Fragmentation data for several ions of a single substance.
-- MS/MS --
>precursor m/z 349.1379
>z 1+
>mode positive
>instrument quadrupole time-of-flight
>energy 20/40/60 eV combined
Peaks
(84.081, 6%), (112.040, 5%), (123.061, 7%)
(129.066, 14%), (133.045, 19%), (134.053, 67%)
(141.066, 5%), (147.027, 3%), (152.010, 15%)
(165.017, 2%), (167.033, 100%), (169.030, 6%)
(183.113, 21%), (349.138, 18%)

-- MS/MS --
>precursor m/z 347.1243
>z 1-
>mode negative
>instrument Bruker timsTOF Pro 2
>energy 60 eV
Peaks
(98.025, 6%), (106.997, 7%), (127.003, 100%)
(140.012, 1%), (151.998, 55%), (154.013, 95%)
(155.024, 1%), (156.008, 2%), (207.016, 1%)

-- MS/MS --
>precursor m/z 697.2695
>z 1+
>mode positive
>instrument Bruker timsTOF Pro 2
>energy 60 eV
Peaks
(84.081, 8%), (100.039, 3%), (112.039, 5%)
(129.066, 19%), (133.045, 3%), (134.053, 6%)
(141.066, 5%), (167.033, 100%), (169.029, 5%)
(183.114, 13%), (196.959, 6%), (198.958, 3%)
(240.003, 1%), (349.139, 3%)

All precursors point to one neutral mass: 348.1306 from 349.1379 as [M+H]+; 348.1316 from 347.1243 as [M-H]-; 348.1311 from 697.2695 as [2M+H]+.
FORMULA: C18H21FN2O2S
FRAGMENTS: from the [M+H]+ precursor, 183.113 C9H15N2O2+, 167.033 C9H8FS+, 152.010 C8H5FS+, 134.053 C9H7F+, 133.045 C9H6F+
SMILES: O=C(NC1CCSc2c(F)cccc21)C1CC(=O)N(CC2CC2)C1
